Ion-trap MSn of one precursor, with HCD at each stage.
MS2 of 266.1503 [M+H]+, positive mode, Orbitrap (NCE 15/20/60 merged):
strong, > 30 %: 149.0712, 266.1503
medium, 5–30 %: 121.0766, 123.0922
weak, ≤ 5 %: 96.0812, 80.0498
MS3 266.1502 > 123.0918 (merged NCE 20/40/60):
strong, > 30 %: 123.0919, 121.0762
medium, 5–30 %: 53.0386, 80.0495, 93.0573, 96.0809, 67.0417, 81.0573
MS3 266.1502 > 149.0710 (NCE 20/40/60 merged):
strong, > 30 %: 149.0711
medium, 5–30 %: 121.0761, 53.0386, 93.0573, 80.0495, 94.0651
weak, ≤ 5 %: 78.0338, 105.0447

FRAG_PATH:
C13H20N3O3+ -(C6H9NO3)-> C7H11N2+
C13H20N3O3+ -(C5H11NO2)-> C8H9N2O+
Give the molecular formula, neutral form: C13H19N3O3
Inferred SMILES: Cc1ccc(NC(=O)NC2(CO)CCOC2)c(C)n1
